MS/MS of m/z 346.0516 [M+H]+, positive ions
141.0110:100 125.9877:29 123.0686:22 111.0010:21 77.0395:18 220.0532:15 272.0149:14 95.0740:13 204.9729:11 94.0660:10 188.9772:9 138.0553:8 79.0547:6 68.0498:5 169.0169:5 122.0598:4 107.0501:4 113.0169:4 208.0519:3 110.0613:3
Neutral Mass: 345.0438
Candidate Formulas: C14H16ClNO5S (+1.6 ppm), C12H18ClF2NO2S2 (+2.2 ppm), C8H17ClN5O4PS (+4.6 ppm), C12H19Cl2FNO3P (-5.9 ppm), C10H12N5O7P (-9.0 ppm); 109 CHNOPSFCl formulas within 10 ppm
Formula: C14H16ClNO5S
Precursor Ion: C14H17ClNO5S+
Fragments: 272.0149 C11H11ClNO3S+, 141.0110 C7H6ClO+, 123.0686 C7H9NO+, 111.0010 C6H4Cl+, 77.0395 C6H5+
Smiles: COc1ccc(Cl)c(S(=O)(=O)N2C3CCC2C(C(=O)O)C3)c1
Instrument: Bruker timsTOF Pro 2
Collision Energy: 40 eV
Ccs: 165.3
